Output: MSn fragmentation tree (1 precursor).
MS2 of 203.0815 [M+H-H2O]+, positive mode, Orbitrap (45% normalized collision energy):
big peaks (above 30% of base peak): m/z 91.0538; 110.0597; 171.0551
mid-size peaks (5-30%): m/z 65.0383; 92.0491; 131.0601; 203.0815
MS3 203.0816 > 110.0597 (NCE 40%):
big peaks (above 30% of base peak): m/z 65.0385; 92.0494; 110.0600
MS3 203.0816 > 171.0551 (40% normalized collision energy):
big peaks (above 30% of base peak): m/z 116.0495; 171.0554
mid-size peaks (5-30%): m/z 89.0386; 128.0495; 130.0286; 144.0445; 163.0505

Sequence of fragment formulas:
C11H11N2O2+ -(C5H3NO)-> C6H8NO+
C11H11N2O2+ -(CH4O)-> C10H7N2O+
1. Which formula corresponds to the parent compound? C11H12N2O3
2. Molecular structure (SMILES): O=C(O)C1CC(=O)N(Cc2ccccn2)C1
